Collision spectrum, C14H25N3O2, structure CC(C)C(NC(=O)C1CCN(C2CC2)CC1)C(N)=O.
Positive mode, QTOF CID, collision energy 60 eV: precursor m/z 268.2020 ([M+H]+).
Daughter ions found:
strong (>30%): 77.0393 79.0543 80.0497 82.0656 94.0651 96.0810 118.0658 119.0727 120.0813 122.0969 124.1130 134.0973 152.1074
medium (5-30%): 91.0551 92.0502 106.0652
CCS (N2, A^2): 164.7
